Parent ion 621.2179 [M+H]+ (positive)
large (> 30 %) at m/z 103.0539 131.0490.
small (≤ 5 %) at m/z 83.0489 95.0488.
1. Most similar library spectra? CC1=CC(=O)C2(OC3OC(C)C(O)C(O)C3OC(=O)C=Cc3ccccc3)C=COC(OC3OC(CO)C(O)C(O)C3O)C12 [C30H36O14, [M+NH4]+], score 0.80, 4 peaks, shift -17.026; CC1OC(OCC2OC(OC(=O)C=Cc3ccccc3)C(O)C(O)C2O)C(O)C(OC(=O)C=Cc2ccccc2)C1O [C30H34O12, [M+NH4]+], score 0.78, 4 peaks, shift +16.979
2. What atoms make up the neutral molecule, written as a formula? C30H36O14
3. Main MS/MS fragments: 131.0490 C9H7O+; 103.0539 C8H7+; 95.0488 C6H7O+
4. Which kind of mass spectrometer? Orbitrap ID-X
5. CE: NCE 60%
